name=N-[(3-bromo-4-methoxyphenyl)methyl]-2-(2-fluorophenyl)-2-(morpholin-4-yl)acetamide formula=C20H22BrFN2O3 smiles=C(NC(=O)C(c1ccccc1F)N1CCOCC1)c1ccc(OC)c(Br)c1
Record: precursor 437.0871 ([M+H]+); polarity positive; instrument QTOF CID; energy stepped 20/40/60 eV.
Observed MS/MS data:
30-100%: 194.098 [C11H13FNO+], 198.976 [C8H8BrO+], 437.088 [C20H23BrFN2O3+]. 5-30%: 103.055, 109.045 [C7H6F+], 123.061, 292.998. 0-5%: 77.039, 105.034 [C7H5O+], 150.072 [C9H9FN+].
